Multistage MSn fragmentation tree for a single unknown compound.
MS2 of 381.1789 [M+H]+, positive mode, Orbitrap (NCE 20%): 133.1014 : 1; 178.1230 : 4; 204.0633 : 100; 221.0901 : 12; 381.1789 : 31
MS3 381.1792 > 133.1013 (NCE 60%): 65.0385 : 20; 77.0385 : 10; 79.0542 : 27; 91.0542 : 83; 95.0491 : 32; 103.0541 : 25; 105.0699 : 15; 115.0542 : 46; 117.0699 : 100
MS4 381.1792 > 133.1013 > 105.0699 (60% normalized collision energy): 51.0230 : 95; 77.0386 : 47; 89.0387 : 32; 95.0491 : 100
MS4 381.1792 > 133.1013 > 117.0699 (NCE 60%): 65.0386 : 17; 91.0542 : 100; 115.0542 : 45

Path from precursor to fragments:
C20H24F3N2O2+ -(C10H11F3N2O2)-> C10H13+ -(C2H4)-> C8H9+
C20H24F3N2O2+ -(C10H11F3N2O2)-> C10H13+ -(CH4)-> C9H9+
Formula	C20H23F3N2O2
Smiles	CC(C)c1ccc(CC(=O)NC(C)c2ccc(OCC(F)(F)F)cn2)cc1
